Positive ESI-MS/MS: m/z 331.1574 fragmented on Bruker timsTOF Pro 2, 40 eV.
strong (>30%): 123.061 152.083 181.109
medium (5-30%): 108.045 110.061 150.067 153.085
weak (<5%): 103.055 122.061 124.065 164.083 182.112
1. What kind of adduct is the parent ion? [M+H]+
2. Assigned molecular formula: C17H19FN4O2
3. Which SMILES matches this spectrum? Cc1ccc(F)c(CC(=O)N2CCC(c3cc(O)nc(N)n3)C2)c1
